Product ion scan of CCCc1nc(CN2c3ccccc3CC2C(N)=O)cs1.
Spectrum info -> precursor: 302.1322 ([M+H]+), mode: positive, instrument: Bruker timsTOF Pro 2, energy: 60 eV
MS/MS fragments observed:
70.065 [8], 70.995 [100], 91.055 [4] <C7H7+>, 112.021 [2] <C5H6NS+>, 118.066 [12] <C8H8N+>, 125.030 [12] <C6H7NS+>, 130.065 [5] <C9H8N+>, 140.053 [22] <C7H10NS+>
Ion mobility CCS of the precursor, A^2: 168.2
